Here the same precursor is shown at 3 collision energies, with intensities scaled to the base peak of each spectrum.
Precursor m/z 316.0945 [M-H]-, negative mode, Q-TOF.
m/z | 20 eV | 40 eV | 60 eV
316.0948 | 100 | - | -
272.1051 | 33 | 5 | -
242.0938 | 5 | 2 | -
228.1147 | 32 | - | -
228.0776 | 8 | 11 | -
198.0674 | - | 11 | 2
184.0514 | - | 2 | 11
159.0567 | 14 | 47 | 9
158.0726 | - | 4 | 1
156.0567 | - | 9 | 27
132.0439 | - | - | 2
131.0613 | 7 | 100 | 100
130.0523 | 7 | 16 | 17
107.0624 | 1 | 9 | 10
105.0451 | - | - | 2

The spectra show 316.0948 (C15H14N3O5-) as the strongest signal at low energy, with 131.0613 (C8H7N2-) taking its place at high energy.
Main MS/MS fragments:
272.1051 C14H14N3O3-; 228.1147 C13H14N3O-; 228.0776 C12H10N3O2-; 198.0674 C11H8N3O-; 184.0514 C10H6N3O-; 159.0567 C9H7N2O-; 156.0567 C9H6N3-; 131.0613 C8H7N2-
Assigned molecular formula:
C15H15N3O5
What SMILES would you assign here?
Cc1ccn2c(=O)c(C(=O)N3CCOC(C(=O)O)C3)cnc2c1
Name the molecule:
4-{8-methyl-4-oxo-4H-pyrido[1,2-a]pyrimidine-3-carbonyl}morpholine-2-carboxylic acid
